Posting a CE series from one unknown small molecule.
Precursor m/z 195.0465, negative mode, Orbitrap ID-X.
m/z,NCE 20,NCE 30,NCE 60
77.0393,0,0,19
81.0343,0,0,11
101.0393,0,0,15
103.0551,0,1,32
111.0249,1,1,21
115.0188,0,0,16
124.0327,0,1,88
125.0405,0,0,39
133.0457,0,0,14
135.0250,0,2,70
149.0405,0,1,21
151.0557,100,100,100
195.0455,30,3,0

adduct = [M-H]-
fragments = 151.0557 C9H8FO-, 149.0405 C9H6FO-, 135.0250 C8H4FO-, 133.0457 C9H6F-, 125.0405 C7H6FO-, 124.0327 C7H5FO-, 115.0188 C8H3O-, 111.0249 C6H4FO-
formula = C10H9FO3
smiles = O=C(O)C1CCc2cc(F)ccc2O1
